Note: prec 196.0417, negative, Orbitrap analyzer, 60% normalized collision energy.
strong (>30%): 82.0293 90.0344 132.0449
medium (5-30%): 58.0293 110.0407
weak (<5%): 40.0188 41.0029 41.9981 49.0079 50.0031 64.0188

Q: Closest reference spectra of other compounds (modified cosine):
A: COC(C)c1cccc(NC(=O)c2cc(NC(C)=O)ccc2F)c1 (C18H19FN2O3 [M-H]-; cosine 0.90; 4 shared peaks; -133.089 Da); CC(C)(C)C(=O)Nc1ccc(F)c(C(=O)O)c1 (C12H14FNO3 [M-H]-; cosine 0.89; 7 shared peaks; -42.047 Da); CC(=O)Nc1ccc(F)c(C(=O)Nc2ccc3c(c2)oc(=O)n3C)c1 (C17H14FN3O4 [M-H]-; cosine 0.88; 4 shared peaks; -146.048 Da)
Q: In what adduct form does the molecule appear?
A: [M-H]-
Q: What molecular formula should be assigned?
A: C9H8FNO3
Q: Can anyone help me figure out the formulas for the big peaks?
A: 132.0449 C8H6NO-; 110.0407 C6H5FN-; 90.0344 C6H4N-; 58.0293 C2H4NO-; 41.9981 CNO-
Q: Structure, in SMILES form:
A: c1(F)ccc(NC(C)=O)cc1C(=O)O
Q: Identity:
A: 5-acetamido-2-fluorobenzoic acid
